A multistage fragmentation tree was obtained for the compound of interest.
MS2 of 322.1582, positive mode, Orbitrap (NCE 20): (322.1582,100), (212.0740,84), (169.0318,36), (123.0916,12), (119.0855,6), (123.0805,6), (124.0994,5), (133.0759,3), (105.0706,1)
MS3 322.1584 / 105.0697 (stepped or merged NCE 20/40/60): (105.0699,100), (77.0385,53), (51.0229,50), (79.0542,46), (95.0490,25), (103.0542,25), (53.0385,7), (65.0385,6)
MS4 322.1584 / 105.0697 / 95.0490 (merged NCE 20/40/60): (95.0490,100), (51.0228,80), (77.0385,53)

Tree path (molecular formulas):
C16H24N3O2S+, minus C8H15N3O2S gives C8H9+
1. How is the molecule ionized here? [M+H]+
2. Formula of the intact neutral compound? C16H23N3O2S
3. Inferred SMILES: Cc1ccc(C)c(S(=O)(=O)N(C)Cc2c(C)nn(C)c2C)c1
4. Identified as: N,2,5-trimethyl-N-[(1,3,5-trimethyl-1H-pyrazol-4-yl)methyl]benzenesulfonamide
